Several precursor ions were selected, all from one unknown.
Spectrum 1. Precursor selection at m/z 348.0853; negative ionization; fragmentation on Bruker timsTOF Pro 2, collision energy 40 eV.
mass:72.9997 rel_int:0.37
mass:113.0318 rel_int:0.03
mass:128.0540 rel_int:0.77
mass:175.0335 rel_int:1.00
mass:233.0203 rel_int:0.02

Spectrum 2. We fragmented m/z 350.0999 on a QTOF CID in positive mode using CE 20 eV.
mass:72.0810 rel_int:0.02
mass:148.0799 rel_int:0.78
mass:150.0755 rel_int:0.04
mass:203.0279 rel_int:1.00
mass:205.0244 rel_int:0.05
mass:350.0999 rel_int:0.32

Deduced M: 349.0926 from 348.0853 as [M-H]-, 349.0926 from 350.0999 as [M+H]+.
Formula	C16H19N3O2S2
Fragments	from the [M-H]- precursor, 175.0335 C9H7N2S-; 128.0540 C6H10NS-; 113.0318 C5H7NS-; 72.9997 C2H3NS-
Smiles	CC1(C)CN(C(=O)Nc2cc(-c3ccccc3)ns2)CCS1=O
